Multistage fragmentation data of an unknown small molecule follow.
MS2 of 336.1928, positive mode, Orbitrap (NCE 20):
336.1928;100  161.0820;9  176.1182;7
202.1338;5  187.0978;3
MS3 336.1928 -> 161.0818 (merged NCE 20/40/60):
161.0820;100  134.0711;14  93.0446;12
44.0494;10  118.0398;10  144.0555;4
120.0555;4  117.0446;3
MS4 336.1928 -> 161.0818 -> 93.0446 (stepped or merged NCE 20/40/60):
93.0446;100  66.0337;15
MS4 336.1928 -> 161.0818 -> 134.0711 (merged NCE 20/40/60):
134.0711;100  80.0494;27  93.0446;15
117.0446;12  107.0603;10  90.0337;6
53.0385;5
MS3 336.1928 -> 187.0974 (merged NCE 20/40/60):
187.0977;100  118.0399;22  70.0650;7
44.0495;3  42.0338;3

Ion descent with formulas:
C18H22N7+ -(C10H13N3)-> C8H9N4+ -(C3H4N2)-> C5H5N2+
C18H22N7+ -(C10H13N3)-> C8H9N4+ -(CHN)-> C7H8N3+
C18H22N7+ -(C8H11N3)-> C10H11N4+
Which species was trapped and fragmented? [M+H]+. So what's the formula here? C18H21N7. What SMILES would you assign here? c1nc(C2CCC2)cc(N2CCN(c3ncnc4cc[nH]c34)CC2)n1.
